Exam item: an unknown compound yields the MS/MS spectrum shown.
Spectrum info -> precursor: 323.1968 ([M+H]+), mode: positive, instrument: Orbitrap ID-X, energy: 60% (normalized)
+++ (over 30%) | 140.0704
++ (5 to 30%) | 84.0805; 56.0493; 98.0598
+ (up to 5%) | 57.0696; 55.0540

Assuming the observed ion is [M+H]+, M is 323.1968 - 1.0073 = 322.1895 Da.
We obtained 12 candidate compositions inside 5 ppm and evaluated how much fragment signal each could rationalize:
C17H26N2O4 +0.8 ppm, 100%
C10H26N8O2S -1.3 ppm, 100%
C14H27FN2O5 -2.7 ppm, 24%
C11H27N6O3P +4.0 ppm, 100%
Tie-break: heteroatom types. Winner C17H26N2O4 (+0.8 ppm, RDBE 6); runner-up C10H26N8O2S needs more element kinds.
Given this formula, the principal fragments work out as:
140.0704 C7H10NO2+, loss of C10H17NO2
98.0598 C5H8NO+, loss of C12H19NO3
84.0805 C5H10N+, loss of C12H17NO4; tetrahydropyridinium (piperidine type)
57.0696 C4H9+, loss of C13H18N2O4; butyl cation
56.0493 C3H6N+, loss of C14H21NO4
Here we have tert-butyl 4-[(1,6-dimethyl-2-oxo-1,2-dihydropyridin-4-yl)oxy]piperidine-1-carboxylate, C17H26N2O4, whose SMILES is CC(C)(C)OC(=O)N1CCC(Oc2cc(C)n(C)c(=O)c2)CC1.
